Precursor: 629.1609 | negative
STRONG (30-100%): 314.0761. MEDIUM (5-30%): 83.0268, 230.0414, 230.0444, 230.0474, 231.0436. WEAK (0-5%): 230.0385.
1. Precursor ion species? [2M-H]-
2. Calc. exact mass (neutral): 315.0831
3. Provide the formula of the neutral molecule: C13H12F3N3O3
4. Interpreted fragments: 314.0761 C13H11F3N3O3-
5. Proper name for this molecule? 2,4,5-trifluoro-3-hydroxy-N-[1-(5-methyl-1,2,4-oxadiazol-3-yl)propyl]benzamide
6. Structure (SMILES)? c1(F)cc(C(=O)NC(CC)c2noc(C)n2)c(F)c(O)c1F
7. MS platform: Bruker timsTOF Pro 2
8. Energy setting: 40 eV
9. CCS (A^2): 219.3
